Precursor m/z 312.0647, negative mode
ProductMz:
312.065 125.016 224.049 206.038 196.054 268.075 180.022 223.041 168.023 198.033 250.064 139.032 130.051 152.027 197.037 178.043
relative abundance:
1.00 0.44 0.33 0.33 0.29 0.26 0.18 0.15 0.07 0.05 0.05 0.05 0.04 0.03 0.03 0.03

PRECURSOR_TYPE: [M-H]-
Top-ranked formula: C14H16ClNO5
Note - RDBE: 7
Compound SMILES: O=C(O)CN(Cc1ccc(Cl)cc1)C(=O)C1COCCO1
MS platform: Bruker timsTOF Pro 2
Energy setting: 20 eV
CCS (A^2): 175.9
